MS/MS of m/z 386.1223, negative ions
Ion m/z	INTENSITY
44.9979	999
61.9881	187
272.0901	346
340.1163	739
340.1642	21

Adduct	[M+HCOO]-
Candidate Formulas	C8H20F4N5O3P (+0.3 ppm), C17H18F3NO3 (+0.6 ppm), C13H17F2N7S (+2.0 ppm); 32 CHNOPSFCl formulas within 5 ppm
Formula	C17H18F3NO3
Smiles	CC(O)(CNC(=O)CCc1ccc(C(F)(F)F)cc1)c1ccco1
Instrument	Orbitrap ID-X
Collision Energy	NCE 20%
